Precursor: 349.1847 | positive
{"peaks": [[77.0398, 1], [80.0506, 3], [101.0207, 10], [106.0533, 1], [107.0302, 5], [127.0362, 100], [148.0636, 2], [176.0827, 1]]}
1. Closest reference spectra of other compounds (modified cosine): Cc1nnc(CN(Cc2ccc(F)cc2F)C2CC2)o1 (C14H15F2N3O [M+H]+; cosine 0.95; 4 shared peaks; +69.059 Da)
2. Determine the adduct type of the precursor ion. [M+H]+
3. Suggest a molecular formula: C18H22F2N4O
4. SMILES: CNc1cc(C(=O)N(CCN(C)C)Cc2ccc(F)c(F)c2)ccn1
5. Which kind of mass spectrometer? Bruker timsTOF Pro 2
6. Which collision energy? 60 eV
7. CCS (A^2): 185.4
